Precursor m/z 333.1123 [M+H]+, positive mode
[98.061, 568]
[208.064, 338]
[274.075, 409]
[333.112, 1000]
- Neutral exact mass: 332.1040
- Molecular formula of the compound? C16H17ClN4O2
- Formula, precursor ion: C16H18ClN4O2+
- In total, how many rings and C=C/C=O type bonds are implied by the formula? 10
- Tentative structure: C1CC(C(=O)Nc2cc(C)n(-c3cccc(Cl)c3)n2)N(C)C1=O
- Identity: N-[1-(3-chlorophenyl)-5-methyl-1H-pyrazol-3-yl]-1-methyl-5-oxopyrrolidine-2-carboxamide
- Instrument: Bruker timsTOF Pro 2
- CE: 20 eV
- CCS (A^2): 185.5
